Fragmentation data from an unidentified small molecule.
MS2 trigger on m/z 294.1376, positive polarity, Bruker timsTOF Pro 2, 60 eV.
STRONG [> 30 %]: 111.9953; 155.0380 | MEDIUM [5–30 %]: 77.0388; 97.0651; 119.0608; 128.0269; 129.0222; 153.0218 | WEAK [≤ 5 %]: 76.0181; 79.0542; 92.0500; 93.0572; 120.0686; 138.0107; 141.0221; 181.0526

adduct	[M+H]+
formula	C15H20ClN3O
smiles	CC1(C)CC1C(=O)N1CCN(c2ccc(Cl)cn2)CC1
